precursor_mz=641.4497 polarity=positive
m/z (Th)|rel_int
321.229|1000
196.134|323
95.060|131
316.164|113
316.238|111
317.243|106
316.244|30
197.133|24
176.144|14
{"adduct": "[2M+H]+", "neutral_mass": "320.2212", "formula": "C17H28N4O2", "groups": "amide; pyrrolidine; pyrazole", "smiles": "CN(Cc1cnn(C)c1)C(=O)C1CCCN1C(=O)CC(C)(C)C", "instrument": "Bruker timsTOF Pro 2", "collision_energy": "20 eV", "ccs": "255.5"}
